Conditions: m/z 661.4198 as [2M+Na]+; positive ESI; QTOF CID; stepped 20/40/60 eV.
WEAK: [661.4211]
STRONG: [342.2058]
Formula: C19H29NO3. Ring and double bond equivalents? 6.
